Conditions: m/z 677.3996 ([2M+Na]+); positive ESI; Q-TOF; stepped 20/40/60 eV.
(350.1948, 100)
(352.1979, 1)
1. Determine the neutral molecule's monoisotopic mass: 327.2059
2. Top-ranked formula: C18H25N5O
3. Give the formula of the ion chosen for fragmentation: C36H50N10NaO2+
4. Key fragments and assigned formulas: 350.1948 C18H25N5NaO+
